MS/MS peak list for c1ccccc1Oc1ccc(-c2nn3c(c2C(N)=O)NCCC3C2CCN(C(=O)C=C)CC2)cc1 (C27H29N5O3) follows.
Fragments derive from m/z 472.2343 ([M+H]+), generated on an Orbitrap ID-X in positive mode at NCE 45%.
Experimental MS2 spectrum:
290.0931 100 C17H12N3O2+
166.1228 39 C10H16NO+
124.1121 23 C8H14N+
122.0965 20 C8H12N+
107.0855 19 C8H11+
455.2080 18 C27H27N4O3+
178.1230 15 C11H16NO+
308.1036 15
278.0931 14 C16H12N3O2+
79.0542 13 C6H7+
112.1121 11 C7H14N+
95.0855 8 C7H11+
55.0179 6 C3H3O+
84.0443 5 C4H6NO+
372.1710 4 C23H22N3O2+
105.0699 3 C8H9+
384.1714 3 C24H22N3O2+
292.1088 3 C17H14N3O2+
401.1981 3 C24H25N4O2+
